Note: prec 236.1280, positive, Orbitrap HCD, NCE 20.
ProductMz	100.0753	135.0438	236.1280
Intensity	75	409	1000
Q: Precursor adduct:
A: [M+H]+
Q: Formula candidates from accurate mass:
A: C11H19F2NS (+0.4 ppm), C13H17NO3 (-0.5 ppm), C6H17N7OS (-3.4 ppm); 5 CHNOPSFCl formulas within 5 ppm
Q: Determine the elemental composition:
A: C13H17NO3
Q: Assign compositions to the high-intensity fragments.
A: 135.0438 C8H7O2+, 100.0753 C5H10NO+
Q: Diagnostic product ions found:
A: 100.0753 = methylene-morpholinium
Q: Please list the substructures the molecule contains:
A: carboxylic acid, tertiary amine, benzene ring, morpholine
Q: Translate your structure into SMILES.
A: CC1CN(Cc2ccc(C(=O)O)cc2)CCO1
Q: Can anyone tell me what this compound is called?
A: 4-[(2-methylmorpholin-4-yl)methyl]benzoic acid
